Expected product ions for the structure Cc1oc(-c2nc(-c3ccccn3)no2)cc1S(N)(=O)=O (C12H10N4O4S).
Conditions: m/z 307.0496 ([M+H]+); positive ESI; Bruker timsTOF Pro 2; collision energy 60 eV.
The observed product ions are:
strong (>30%): 68.997 79.018 [C5H3O+] 123.008
medium (5-30%): 78.034 [C5H4N+] 121.041 [C6H5N2O+] 128.965 [C4HO3S+] 170.976 188.002
